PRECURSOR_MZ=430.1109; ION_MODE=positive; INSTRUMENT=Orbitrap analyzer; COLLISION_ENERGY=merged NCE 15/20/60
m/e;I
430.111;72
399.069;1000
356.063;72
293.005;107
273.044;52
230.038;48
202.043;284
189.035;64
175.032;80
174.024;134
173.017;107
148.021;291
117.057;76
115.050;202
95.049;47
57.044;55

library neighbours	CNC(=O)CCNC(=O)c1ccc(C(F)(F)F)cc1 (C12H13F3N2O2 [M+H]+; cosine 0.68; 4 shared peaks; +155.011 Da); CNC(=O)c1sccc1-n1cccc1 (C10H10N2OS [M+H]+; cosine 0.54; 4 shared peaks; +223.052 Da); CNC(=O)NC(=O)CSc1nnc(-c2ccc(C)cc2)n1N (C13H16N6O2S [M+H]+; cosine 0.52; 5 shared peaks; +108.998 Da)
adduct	[M+H]+
neutral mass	429.1042
formula	C18H19N7O2S2
rdbe	13
smiles	c1ccc(-n2c(CSc3ccc(C)nn3)nnc2SCC(=O)NC(=O)NC)cc1
